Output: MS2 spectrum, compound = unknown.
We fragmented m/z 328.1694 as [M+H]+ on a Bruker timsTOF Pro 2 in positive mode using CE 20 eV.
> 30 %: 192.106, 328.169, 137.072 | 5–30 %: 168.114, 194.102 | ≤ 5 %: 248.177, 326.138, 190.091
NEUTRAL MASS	327.1617
PRECURSOR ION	C15H26N3O3S+
FRAGMENTS	192.106 C8H18NO2S+; 168.114 C8H14N3O+; 137.072 C7H9N2O+
FORMULA	C15H25N3O3S
RDBE	5
GROUPS	amide; sulfone; pyrazole
SMILES	CC(C)c1cc(C(=O)N(C)C2CCCCC2S(C)(=O)=O)n[nH]1
NAME	N-(2-methanesulfonylcyclohexyl)-N-methyl-5-(propan-2-yl)-1H-pyrazole-3-carboxamide
